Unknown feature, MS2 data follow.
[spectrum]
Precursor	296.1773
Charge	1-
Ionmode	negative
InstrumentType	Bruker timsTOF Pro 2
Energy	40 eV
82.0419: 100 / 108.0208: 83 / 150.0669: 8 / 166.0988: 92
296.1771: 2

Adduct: [M-H]-
Formula: C18H23N3O
Name: 2-methyl-N-[1-(1,2,3,4-tetrahydronaphthalen-1-yl)-1H-pyrazol-5-yl]butanamide
Smiles: CCC(C)C(=O)Nc1ccnn1C1CCCc2ccccc21
